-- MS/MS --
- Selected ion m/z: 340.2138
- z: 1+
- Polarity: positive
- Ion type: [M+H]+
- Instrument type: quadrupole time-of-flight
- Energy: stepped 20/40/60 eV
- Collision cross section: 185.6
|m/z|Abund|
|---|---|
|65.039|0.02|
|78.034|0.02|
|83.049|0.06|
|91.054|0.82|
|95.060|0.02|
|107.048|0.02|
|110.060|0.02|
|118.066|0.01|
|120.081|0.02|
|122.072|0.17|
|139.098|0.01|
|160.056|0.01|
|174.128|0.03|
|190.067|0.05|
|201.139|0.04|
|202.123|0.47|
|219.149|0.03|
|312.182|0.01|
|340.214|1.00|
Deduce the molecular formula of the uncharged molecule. C19H25N5O. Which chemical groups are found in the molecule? amide; tertiary amine; benzene ring; pyrrolidine. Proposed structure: CC1CN(Cc2ccccc2)CC1C(=O)NC1(c2nnc[nH]2)CCC1.
